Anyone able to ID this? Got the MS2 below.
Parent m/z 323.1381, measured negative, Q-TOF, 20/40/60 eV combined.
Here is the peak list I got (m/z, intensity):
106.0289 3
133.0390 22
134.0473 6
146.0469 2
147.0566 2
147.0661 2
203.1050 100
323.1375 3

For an [M-H]- ion, the uncharged species has mass 323.1381 + 1.0073 = 324.1454 Da.
Formula: C15H16N8O, +2.1 ppm, RDBE 12 (one of 41 candidates at 10 ppm).
Peak-by-peak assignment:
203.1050 C9H11N6-, loss of C6H4N2O
134.0473 C5H4N5-, loss of C10H11N3O
133.0390 C7H5N2O-, loss of C8H10N6
106.0289 C6H4NO-, loss of C9H11N7
Structural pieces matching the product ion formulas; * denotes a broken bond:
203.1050 *N1CCN(c2cncc3ncnn23)CC1
134.0473 *N(*)c1cncc2ncnn12
It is N-(pyridin-3-yl)-4-{[1,2,4]triazolo[1,5-a]pyrazin-5-yl}piperazine-1-carboxamide, C15H16N8O; SMILES string O=C(Nc1cccnc1)N1CCN(c2cncc3ncnn23)CC1.
